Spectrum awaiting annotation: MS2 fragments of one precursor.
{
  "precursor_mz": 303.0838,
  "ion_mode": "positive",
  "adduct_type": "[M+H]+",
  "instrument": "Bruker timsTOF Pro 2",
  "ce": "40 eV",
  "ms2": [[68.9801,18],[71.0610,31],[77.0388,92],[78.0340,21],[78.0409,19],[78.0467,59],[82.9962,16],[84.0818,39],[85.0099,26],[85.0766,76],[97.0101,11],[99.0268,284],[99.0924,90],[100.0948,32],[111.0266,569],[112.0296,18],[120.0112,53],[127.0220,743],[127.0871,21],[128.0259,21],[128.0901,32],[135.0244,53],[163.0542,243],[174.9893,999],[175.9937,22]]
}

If [M+H]+ is correct, the neutral compound is 303.0838 - 1.0073 = 302.0765 Da.
Note: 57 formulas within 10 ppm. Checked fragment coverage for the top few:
C10H12F2N6OS +1.3 ppm, 93%
C12H18N2O3S2 +2.1 ppm, 92%
C7H13F3N6O2S -2.5 ppm, 68%
C8H17F2N4O2PS -4.2 ppm, 67%
C13H11FN6S +5.1 ppm, 69%
Candidate C12H18N2O3S2 preferred (+2.1 ppm, RDBE 5); candidates such as C10H12F2N6OS achieve the same coverage only with more heteroatom kinds.
Which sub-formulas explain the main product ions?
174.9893 C6H7O2S2+, loss of C6H12N2O
163.0542 C5H11N2O2S+, loss of C7H8OS
120.0112 C3H6NO2S+, loss of C9H13NOS
111.0266 C6H7S+, loss of C6H12N2O3S
99.0924 C5H11N2+, loss of C7H8O3S2
99.0268 C5H7S+, loss of C7H12N2O3S
85.0766 C4H9N2+, loss of C8H10O3S2
84.0818 C5H10N+, loss of C7H9NO3S2
71.0610 C3H7N2+, loss of C9H12O3S2
Answer: 4-[(3,5-dimethylthiophen-2-yl)sulfonyl]-3-methyl-1,4-diazepan-2-one; C12H18N2O3S2; C1CNC(=O)C(C)N(S(=O)(=O)c2sc(C)cc2C)C1
